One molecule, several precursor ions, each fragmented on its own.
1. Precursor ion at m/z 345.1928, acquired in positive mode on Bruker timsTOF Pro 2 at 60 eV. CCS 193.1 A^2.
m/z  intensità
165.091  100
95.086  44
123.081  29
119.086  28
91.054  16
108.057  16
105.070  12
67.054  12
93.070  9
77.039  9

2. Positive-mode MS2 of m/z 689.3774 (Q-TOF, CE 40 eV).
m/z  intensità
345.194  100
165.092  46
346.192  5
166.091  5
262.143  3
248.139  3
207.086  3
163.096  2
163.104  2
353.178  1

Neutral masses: 344.1855 from 345.1928 as [M+H]+, 344.1851 from 689.3774 as [2M+H]+.
Suggest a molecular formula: C18H24N4O3. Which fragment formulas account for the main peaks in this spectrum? from the [2M+H]+ precursor, 345.194 C18H25N4O3+; 165.092 C10H13O2+. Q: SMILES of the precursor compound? Cc1oc(C(C)(C)C)cc1C(=O)N1CCC(C(=O)Nc2cn[nH]c2)C1.
